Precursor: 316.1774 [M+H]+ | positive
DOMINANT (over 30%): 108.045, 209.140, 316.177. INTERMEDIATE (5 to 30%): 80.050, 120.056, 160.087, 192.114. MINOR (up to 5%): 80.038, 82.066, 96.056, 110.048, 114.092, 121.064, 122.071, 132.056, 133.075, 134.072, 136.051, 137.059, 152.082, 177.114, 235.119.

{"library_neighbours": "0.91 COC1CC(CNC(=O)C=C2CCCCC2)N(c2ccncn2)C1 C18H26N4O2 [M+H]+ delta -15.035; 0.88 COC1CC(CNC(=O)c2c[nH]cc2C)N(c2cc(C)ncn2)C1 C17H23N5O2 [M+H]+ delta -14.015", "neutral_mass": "315.1695", "candidate_formulas": "C16H21N5O2 (+1.9 ppm), C12H26FNO7 (+2.5 ppm), C15H25NO6 (+6.1 ppm); 24 CHNOPSFCl formulas within 10 ppm", "formula": "C16H21N5O2", "fragments": "209.140 C10H17N4O+, 192.114 C10H14N3O+, 160.087 C9H10N3+, 120.056 C6H6N3+, 108.045 C6H6NO+", "smiles": "COC1CC(CNC(=O)c2cc[nH]c2C)N(c2ccncn2)C1", "name": "N-{[(2R,4R)-4-methoxy-1-(pyrimidin-4-yl)pyrrolidin-2-yl]methyl}-2-methyl-1H-pyrrole-3-carboxamide", "instrument": "Bruker timsTOF Pro 2", "collision_energy": "stepped 20/40/60 eV", "ccs": "179.4"}
